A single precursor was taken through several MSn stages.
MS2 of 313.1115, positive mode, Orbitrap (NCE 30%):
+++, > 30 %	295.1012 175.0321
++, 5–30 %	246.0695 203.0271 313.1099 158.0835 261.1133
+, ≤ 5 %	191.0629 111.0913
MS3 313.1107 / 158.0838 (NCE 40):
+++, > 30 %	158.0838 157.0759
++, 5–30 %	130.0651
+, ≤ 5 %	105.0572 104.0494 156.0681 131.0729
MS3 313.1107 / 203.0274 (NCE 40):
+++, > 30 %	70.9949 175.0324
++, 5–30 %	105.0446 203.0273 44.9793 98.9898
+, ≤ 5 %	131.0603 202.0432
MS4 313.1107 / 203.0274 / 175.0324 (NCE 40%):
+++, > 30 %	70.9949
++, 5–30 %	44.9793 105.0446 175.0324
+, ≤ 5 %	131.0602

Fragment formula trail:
C16H17N4OS+, minus C6H10N2 gives C10H7N2OS+, minus CO gives C9H7N2S+
ADDUCT	[M+H]+
FORMULA	C16H16N4OS
SMILES	O=C(Cc1csc(-c2ccccn2)n1)NCCn1cccc1
